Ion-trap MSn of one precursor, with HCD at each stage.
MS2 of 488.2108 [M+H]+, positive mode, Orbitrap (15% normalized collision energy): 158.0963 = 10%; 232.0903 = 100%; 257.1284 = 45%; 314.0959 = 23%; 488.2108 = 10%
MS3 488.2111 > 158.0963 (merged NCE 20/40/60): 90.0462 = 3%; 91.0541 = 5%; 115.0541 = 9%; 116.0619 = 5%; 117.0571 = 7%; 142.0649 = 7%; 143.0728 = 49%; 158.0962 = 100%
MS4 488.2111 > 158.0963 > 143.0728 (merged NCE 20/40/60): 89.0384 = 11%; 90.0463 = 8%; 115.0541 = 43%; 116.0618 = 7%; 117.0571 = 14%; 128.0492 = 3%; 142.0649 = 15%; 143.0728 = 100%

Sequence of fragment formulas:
C27H30N5O2S+ -(C16H18N4O2S)-> C11H12N+ -(CH3)-> C10H9N+
{"formula": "C27H29N5O2S", "smiles": "Cc1ccc2[nH]cc(CCNC(=O)CCC(=O)N3CCSc4c3c(C)nn4-c3ccccc3)c2c1"}
